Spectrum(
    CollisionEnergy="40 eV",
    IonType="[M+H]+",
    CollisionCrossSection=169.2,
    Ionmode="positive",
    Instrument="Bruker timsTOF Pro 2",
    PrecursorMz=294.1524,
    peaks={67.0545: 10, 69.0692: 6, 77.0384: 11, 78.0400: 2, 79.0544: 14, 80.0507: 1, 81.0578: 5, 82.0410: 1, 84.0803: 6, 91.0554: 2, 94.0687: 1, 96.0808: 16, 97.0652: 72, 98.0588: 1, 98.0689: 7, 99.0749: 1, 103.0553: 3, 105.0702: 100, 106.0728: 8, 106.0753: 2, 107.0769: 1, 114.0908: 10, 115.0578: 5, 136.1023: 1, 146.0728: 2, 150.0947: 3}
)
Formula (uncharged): C16H23NO2S. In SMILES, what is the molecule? CSC1(CNC(=O)Cc2cccc(C)c2)CCOCC1.
